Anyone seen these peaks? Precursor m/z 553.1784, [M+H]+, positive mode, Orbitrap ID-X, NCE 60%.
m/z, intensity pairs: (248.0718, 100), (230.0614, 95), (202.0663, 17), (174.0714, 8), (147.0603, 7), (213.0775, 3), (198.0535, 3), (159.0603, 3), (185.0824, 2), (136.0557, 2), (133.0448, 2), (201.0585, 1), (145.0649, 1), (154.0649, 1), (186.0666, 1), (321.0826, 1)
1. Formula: C30H22F2N6O3
2. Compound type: Anilides
3. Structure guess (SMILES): Cc1ccc(C(=O)Nc2ccc(Oc3cc4cnn(C)c4cc3-c3cn[nH]c3)c(F)c2)c(=O)n1-c1ccc(F)cc1
4. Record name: Merestinib
